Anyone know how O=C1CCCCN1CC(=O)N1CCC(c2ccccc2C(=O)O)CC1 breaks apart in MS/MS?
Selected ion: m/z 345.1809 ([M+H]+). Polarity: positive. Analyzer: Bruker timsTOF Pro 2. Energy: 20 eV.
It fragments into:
- INTENSE, 30-100%: 140.0715 [C7H10NO2+]
- MODERATE, 5-30%: 112.0763 [C6H10NO+]	206.1179 [C12H16NO2+]
- FAINT, 0-5%: 84.0813 [C5H10N+]
